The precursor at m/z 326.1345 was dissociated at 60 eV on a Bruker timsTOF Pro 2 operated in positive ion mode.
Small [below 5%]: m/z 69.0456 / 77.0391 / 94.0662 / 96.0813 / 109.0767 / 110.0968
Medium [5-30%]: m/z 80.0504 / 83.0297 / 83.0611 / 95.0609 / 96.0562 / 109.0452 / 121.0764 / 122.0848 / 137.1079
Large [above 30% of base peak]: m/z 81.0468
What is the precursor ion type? [M+H]+. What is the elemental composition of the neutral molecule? C15H20FN3O2S. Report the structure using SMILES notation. Cc1cc(F)ccc1S(=O)(=O)NCc1nccn1CC(C)C.
